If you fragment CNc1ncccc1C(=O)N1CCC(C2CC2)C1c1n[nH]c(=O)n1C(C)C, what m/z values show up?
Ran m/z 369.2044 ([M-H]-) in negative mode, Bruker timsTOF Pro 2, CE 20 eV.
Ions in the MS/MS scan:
132.0564 = 19% C7H6N3-
150.0674 = 100% C7H8N3O-
164.0828 = 6% C8H10N3O-
176.0824 = 4% C9H10N3O-
206.1298 = 32% C11H16N3O-
218.1306 = 75% C12H16N3O-
369.2053 = 92% C19H25N6O2-
Ion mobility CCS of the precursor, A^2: 193.0
